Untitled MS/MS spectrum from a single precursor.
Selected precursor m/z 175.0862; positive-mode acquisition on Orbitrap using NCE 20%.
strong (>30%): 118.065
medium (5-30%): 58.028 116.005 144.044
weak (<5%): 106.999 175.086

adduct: [M+H]+
precursor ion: C10H11N2O+
fragments: 144.044 C9H6NO+, 118.065 C8H8N+, 58.028 C2H4NO+
formula: C10H10N2O
class: Organoheterocyclic compounds > Indoles and derivatives
np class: Alkaloids; Tryptophan alkaloids
smiles: CNC(=O)c1cc2ccccc2[nH]1
name: N-methyl-1H-indole-2-carboxamide
